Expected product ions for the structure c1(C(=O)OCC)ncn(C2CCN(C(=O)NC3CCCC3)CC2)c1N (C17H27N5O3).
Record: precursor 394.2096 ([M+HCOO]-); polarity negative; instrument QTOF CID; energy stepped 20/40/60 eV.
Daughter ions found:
strong (>30%): 237.135 154.062 108.020
medium (5-30%): 348.203
weak (<5%): 283.142
